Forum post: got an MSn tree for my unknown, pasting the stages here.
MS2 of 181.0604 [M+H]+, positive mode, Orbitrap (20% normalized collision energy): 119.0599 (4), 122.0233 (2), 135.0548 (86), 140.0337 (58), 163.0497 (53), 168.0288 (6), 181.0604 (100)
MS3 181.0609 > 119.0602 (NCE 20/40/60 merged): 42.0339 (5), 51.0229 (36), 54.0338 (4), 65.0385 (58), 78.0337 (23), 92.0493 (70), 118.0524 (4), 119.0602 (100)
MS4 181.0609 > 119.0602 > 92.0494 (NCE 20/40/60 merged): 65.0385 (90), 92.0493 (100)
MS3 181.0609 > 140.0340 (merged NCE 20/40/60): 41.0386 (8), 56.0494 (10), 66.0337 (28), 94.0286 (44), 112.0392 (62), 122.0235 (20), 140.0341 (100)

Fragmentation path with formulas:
C8H9N2O3+ -(CH2O3)-> C7H7N2+ -(CHN)-> C6H6N+
C8H9N2O3+ -(C2H3N)-> C6H6NO3+
- Predicted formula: C8H8N2O3
- Best-matching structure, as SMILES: CNC(=O)c1cccc(C(=O)O)n1
